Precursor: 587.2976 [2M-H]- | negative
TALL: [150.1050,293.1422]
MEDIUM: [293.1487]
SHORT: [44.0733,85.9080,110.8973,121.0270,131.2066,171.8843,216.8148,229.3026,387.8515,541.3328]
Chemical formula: C14H22N4OS. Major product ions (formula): 150.1050 C8H12N3-. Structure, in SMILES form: CSC1(CNC(=O)Nc2cnc(C(C)(C)C)nc2)CC1. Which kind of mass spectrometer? Bruker timsTOF Pro 2. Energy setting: 40 eV. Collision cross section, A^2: 253.3.
